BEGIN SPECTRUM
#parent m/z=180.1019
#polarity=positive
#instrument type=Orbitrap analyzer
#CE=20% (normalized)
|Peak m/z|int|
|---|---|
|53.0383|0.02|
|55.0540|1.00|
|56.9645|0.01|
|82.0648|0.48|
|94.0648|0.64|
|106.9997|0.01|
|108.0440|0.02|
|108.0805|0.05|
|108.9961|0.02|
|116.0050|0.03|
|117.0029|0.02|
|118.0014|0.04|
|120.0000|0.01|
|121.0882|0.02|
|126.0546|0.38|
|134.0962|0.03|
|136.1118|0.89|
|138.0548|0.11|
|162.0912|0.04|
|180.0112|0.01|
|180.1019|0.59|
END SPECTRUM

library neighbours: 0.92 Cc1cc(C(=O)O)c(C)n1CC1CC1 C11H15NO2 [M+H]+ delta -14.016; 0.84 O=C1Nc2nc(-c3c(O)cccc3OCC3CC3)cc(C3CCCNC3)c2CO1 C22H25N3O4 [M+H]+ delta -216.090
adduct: [M+H]+
formula: C10H13NO2
rdbe: 5
smiles: Cc1c(C(=O)O)ccn1CC1CC1
